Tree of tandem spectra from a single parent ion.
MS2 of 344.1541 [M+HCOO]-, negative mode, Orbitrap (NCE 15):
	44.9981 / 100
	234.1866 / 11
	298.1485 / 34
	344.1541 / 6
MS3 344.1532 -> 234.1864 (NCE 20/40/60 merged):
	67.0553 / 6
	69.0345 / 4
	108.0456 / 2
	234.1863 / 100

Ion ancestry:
C16H26NO5S- -(CH2O4S)-> C15H24NO-
Question: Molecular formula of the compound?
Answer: C15H25NO3S
Question: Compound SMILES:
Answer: CCC(NC(=O)CC1C=CS(=O)(=O)C1)C1CCCCC1
